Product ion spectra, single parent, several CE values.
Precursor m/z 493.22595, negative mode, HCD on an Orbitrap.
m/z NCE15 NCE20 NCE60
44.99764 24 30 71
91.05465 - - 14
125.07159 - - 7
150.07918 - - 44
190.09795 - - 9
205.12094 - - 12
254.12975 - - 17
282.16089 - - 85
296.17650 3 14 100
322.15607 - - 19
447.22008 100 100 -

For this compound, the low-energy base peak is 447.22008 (C26H28FN4O2-) and the high-energy base peak is 296.17650 (C18H22N3O-).
1. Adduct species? [M+HCOO]-
2. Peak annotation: 447.22008 C26H28FN4O2-; 322.15607 C19H20N3O2-; 296.17650 C18H22N3O-; 282.16089 C17H20N3O-; 254.12975 C15H16N3O-; 150.07918 C8H10N2O-; 91.05465 C7H7-
3. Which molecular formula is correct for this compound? C26H29FN4O2
4. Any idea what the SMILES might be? CC(C)c1nc2c(c(=O)n1CC(=O)NCc1ccc(F)cc1)CCN(Cc1ccccc1)C2
